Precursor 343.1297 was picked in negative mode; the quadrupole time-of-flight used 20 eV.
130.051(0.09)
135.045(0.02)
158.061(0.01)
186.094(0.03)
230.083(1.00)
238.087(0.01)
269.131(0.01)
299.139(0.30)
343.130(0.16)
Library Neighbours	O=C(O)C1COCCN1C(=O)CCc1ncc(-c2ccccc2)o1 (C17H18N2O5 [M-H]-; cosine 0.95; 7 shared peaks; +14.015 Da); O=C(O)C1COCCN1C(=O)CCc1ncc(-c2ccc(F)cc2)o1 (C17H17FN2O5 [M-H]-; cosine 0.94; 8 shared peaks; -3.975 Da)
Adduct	[M-H]-
Neutral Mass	344.1372
Formula	C18H20N2O5
Neutral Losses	CO2 (carbon dioxide) to 299.139
Smiles	o1c(-c2ccc(C)cc2)cnc1CCC(=O)N1CCOCC1C(=O)O
